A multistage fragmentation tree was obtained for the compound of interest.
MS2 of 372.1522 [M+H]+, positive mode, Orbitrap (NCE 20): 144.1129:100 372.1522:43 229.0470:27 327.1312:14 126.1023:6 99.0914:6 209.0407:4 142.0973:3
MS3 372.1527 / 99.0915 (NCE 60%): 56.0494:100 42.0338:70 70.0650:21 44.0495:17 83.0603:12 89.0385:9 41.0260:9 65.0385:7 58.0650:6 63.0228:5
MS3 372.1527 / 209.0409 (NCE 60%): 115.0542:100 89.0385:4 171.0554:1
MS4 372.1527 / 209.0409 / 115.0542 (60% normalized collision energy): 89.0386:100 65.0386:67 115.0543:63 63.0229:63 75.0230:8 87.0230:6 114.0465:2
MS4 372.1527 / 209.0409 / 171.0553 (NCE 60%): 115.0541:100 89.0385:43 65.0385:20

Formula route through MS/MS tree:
C17H21F3N3O3+, minus C12H10F3NO3 gives C5H11N2+
C17H21F3N3O3+, minus C6H14FN3O gives C11H7F2O2+, minus C2F2O2 gives C9H7+
Identify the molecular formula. C17H20F3N3O3. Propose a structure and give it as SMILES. NC(=O)CN1CCN(C(=O)C2CC2c2ccc(OC(F)(F)F)cc2)CC1.
